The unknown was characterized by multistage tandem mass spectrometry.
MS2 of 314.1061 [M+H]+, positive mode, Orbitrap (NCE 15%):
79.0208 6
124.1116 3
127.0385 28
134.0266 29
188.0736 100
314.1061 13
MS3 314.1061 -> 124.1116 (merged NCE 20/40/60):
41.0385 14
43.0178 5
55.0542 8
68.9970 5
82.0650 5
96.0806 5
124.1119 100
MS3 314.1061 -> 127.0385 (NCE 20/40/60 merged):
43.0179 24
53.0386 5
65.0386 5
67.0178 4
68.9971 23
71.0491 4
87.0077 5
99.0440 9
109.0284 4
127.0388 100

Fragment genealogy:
C14H20NO5S+ -(C8H13NO2S)-> C6H7O3+
Formula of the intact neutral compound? C14H19NO5S
Molecular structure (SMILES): O=S(=O)(C1CC1)N1CCC(Oc2cc(C)oc(=O)c2)CC1
